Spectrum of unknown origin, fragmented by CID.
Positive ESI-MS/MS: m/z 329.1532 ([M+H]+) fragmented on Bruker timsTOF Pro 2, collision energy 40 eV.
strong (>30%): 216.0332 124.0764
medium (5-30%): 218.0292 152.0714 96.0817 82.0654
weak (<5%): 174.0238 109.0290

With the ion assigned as [M+H]+, the free molecule has mass 329.1532 - 1.0073 = 328.1459.
For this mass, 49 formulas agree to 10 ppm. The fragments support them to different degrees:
C13H18F2N6O2 0.0 ppm, 96%
C15H24N2O4S +0.7 ppm, 96%
C14H22FN4O2P -1.6 ppm, 96%
C15H22ClFN4O -2.1 ppm, 96%
C12H25FN2O5S -2.7 ppm, 95%
Coverage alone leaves C15H24N2O4S and C13H18F2N6O2 tied. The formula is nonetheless C15H24N2O4S (+0.7 ppm, RDBE 5).
Fragment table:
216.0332 C8H10NO4S+, loss of C7H15N
124.0764 C7H10NO+, loss of C8H15NO3S
96.0817 C6H10N+, loss of C9H15NO4S
82.0654 C5H8N+, loss of C10H17NO4S
Substructures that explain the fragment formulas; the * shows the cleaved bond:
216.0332 *C(=O)c1cc(S(=O)(=O)N(C)C)oc1C
Here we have N,N,5-trimethyl-4-(2,2,3,3-tetramethylazetidine-1-carbonyl)furan-2-sulfonamide, C15H24N2O4S, whose SMILES is c1(S(=O)(=O)N(C)C)cc(C(=O)N2CC(C)(C)C2(C)C)c(C)o1.
